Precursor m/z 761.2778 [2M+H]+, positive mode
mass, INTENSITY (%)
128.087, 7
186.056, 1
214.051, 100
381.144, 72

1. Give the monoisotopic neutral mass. 380.1348
2. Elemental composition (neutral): C19H19F3N2O3
3. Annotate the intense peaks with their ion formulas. 128.087 C7H11FN+
4. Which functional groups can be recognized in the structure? amide, benzene ring, pyrrolidine, furan, trifluoromethyl
5. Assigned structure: CC1(C)C(C(F)(F)F)CCN1C(=O)c1cccc(NC(=O)c2ccco2)c1
6. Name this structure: N-{3-[2,2-dimethyl-3-(trifluoromethyl)pyrrolidine-1-carbonyl]phenyl}furan-2-carboxamide
7. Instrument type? Bruker timsTOF Pro 2
8. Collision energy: 60 eV
9. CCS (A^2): 258.4
